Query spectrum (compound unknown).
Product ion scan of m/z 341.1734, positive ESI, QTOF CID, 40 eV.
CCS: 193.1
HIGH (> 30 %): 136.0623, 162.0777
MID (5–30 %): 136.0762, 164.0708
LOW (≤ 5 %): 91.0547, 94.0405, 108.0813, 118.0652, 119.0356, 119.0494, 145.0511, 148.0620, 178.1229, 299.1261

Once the [M+H]+ adduct is accounted for, M = 341.1734 - 1.0073 = 340.1661 Da.
formula_candidates=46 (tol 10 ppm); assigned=C17H20N6O2; error=+4.0 ppm; rdbe=11
Annotated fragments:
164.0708 C9H10NO2+, loss of C8H11N5
162.0777 C7H8N5+, loss of C10H13NO2
148.0620 C6H6N5+, loss of C11H15NO2
136.0762 C8H10NO+, loss of C9H11N5O
136.0623 C5H6N5+, loss of C12H15NO2; protonated adenine
119.0356 C5H3N4+, loss of C12H18N2O2
Portions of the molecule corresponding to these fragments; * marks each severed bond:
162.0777 *C(C)n1cnc2c(N)ncnc21
148.0620 *C(*)n1cnc2c(N)ncnc21
136.0623 *n1cnc2c(N)ncnc21
119.0356 *c1ncnc2c1ncn2*
Solution: 2-(6-amino-9H-purin-9-yl)-N-[3-(propan-2-yloxy)phenyl]propanamide (C17H20N6O2), SMILES CC(C)Oc1cccc(NC(=O)C(C)n2cnc3c(N)ncnc32)c1.
